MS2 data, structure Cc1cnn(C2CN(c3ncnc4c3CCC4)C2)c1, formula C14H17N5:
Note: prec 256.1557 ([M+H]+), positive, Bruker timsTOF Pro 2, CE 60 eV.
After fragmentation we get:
strong (>30%): 77.039 80.051 [C5H6N+] 92.051 [C6H6N+] 94.066 [C6H8N+] 106.064 [C7H8N+] 107.063 [C6H7N2+] 119.061 [C7H7N2+] 121.077 [C7H9N2+] 146.073 [C8H8N3+] 147.092 [C9H11N2+]
medium (5-30%): 79.055 103.055 131.061 [C8H7N2+] 132.069 [C8H8N2+] 134.073 [C7H8N3+] 158.072 [C9H8N3+]
